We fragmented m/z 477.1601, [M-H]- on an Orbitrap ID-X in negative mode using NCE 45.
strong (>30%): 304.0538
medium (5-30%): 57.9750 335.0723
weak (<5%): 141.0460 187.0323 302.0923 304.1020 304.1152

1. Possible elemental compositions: C25H26N4O4S (-0.2 ppm), C20H27ClN8O2S (+1.6 ppm), C19H28ClF5N2O4 (+3.3 ppm), C25H23FN4O5 (+4.5 ppm); 157 CHNOPSFCl formulas within 5 ppm
2. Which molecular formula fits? C25H26N4O4S
3. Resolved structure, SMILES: c12[nH]c3ccccc3c1nc(SCC(=O)NCC1CCCO1)n(-c1cc(C)ccc1OC)c2=O
